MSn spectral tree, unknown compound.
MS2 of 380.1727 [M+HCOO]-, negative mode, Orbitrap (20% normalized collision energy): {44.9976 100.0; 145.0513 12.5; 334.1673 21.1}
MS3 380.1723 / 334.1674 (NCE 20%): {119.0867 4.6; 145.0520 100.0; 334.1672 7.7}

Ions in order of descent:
C20H22N5O3-, minus CH2O2 gives C19H20N5O-
What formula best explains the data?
C19H21N5O
Putative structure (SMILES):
CCC(C(=O)NCCn1ccc(-c2cnccn2)n1)c1ccccc1
